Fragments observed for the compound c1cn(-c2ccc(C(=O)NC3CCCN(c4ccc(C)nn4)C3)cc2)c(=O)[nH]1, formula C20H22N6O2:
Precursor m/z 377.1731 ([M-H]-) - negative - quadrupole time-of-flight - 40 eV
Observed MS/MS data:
m/z,Height,label
104.051,3.6,C7H6N-
108.057,8.7,C5H6N3-
120.046,11.3,C7H6NO-
147.056,3.8,
157.039,2.3,
159.057,8.3,C9H7N2O-
213.103,2.4,
267.150,24.1,
294.162,8.0,
295.156,46.5,C17H19N4O-
320.151,3.5,
322.168,32.3,
334.169,5.1,
349.176,2.6,
350.164,2.5,C19H20N5O2-
377.173,100.0,C20H21N6O2-
